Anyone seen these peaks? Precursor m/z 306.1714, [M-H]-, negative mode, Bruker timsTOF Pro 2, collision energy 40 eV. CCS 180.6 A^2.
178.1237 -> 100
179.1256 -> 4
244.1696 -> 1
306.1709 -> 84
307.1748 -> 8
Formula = C17H25NO4
Precursor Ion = C17H24NO4-
Fragments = 178.1237 C11H16NO-
Rdbe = 6
Groups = carboxylic acid, amide, alcohol, piperidine
Smiles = O=C(O)C1(O)CCN(C(=O)C23CC4CC(CC(C4)C2)C3)CC1
